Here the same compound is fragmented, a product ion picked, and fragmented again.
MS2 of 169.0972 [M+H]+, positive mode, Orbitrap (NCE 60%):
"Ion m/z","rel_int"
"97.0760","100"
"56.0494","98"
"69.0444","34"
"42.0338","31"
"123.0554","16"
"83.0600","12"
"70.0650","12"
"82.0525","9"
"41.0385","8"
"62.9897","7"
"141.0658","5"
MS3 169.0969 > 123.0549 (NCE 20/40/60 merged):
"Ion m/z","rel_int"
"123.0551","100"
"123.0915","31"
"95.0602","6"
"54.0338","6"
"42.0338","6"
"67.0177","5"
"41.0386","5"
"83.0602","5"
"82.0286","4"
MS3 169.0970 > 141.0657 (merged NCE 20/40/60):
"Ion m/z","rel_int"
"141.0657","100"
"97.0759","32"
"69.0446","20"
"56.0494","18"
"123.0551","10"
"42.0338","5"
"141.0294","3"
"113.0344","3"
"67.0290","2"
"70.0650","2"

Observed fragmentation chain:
C8H13N2O2+ -(C2H6O)-> C6H7N2O+
C8H13N2O2+ -(C2H4)-> C6H9N2O2+
Formula: C8H12N2O2
Smiles: CCn1nc(C)c(C(=O)O)c1C
